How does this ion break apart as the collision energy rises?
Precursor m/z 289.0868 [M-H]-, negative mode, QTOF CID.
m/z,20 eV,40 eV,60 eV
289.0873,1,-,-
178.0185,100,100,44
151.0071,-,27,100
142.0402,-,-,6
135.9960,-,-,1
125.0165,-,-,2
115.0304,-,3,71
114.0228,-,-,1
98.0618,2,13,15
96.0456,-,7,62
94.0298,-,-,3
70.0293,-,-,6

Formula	C14H15ClN4O
Smiles	C(Nc1cnc2cc(Cl)ccc2n1)C1CCCNC1=O
